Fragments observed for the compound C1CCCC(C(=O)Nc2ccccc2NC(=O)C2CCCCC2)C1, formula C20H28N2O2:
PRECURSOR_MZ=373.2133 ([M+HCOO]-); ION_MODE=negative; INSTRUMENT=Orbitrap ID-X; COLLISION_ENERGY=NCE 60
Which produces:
• 44.998 → 0.04;
• 107.061 → 0.70 "C6H7N2-";
• 199.124 → 0.16 "C13H15N2-";
• 217.135 → 1.00 "C13H17N2O-";
• 327.208 → 0.03 "C20H27N2O2-"
